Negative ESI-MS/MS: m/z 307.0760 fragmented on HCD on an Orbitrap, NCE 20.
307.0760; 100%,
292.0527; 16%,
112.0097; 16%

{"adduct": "[M-H]-", "formula": "C14H16N2O4S", "fragments": "292.0527 C13H12N2O4S-, 112.0097 C4H4N2S-", "smiles": "COc1cc(C(=O)Nc2nc(C)cs2)cc(OC)c1OC"}
